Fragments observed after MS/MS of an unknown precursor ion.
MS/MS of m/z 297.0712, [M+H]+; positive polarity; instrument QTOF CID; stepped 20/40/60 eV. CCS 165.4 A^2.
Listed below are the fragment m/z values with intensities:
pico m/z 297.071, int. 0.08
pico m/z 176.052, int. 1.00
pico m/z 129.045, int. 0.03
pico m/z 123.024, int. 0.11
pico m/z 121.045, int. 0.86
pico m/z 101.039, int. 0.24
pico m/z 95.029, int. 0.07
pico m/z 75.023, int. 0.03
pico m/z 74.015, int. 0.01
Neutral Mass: 296.0631
Precursor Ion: C13H14FN2O3S+
Fragments: 176.052 C10H7FNO+, 95.029 C6H4F+
Formula: C13H13FN2O3S
Rdbe: 8
Groups: sulfonamide; benzene ring; aryl fluoride
Name: 2-{[5-(3-fluorophenyl)-1,3-oxazol-2-yl]methyl}-1lambda6,2-thiazolidine-1,1-dione
Smiles: O=S1(=O)CCCN1Cc1ncc(-c2cccc(F)c2)o1
